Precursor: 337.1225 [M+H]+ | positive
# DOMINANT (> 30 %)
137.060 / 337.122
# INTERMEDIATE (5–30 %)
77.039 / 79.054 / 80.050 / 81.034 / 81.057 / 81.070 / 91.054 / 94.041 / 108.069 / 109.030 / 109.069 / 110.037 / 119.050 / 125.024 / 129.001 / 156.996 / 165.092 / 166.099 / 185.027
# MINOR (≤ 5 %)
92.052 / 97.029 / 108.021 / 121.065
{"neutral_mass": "336.1144", "formula": "C16H20N2O4S", "precursor_ion": "C16H21N2O4S+", "fragments": "185.027 C8H9O3S+, 166.099 C10H14O2+, 165.092 C10H13O2+, 137.060 C8H9O2+, 119.050 C8H7O+, 108.069 C6H8N2+, 91.054 C7H7+, 80.050 C5H6N+", "smiles": "CCOc1ccc(OCC)c(S(=O)(=O)Nc2cccc(C)n2)c1", "instrument": "Bruker timsTOF Pro 2", "collision_energy": "20/40/60 eV combined", "ccs": "176.9"}
